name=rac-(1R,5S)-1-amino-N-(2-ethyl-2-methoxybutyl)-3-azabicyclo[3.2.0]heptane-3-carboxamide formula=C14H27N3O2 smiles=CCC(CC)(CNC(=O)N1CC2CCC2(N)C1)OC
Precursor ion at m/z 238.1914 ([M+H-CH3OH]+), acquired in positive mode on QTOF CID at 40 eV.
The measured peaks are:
70.031 (5), 77.041 (9, C6H5+), 79.055 (74, C6H7+), 80.051 (4, C5H6N+), 81.058 (8, C5H7N+), 82.066 (4, C5H8N+), 85.041 (20, C3H5N2O+), 92.050 (3, C6H6N+), 93.058 (3, C6H7N+), 94.067 (20, C6H8N+), 96.081 (51, C6H10N+), 97.040 (100, C4H5N2O+), 139.087 (7, C7H11N2O+)
CCS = 157.6
